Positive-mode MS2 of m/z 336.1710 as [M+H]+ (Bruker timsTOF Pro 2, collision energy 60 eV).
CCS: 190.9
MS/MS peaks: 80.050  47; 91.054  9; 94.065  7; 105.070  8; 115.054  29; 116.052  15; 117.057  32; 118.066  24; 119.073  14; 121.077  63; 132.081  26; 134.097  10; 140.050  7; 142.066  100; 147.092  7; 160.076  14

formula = C20H21N3O2
smiles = Cc1ccc2c(c1)N(C(=O)C1CC(=O)N(C)C1c1cccnc1)CC2
